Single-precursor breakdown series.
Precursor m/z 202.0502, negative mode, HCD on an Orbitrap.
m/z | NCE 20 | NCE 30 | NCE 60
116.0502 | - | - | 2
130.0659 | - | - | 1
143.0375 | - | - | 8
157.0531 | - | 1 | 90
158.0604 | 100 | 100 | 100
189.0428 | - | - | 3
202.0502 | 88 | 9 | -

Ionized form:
[M-H]-
Determine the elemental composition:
C11H9NO3
Elucidated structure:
Cc1cccc2c(=O)c(C(=O)O)c[nH]c12
